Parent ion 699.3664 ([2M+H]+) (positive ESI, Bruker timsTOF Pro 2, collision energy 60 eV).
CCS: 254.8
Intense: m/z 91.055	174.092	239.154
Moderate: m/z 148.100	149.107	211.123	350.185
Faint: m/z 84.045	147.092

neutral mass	349.1790
formula	C21H23N3O2
fragments	350.185 C21H24N3O2+; 239.154 C16H19N2+; 211.123 C14H15N2+; 174.092 C11H12NO+; 149.107 C9H13N2+; 148.100 C9H12N2+; 91.055 C7H7+
smiles	O=C1CCC(C(=O)N2CCCN(Cc3ccccc3)c3ccccc32)N1
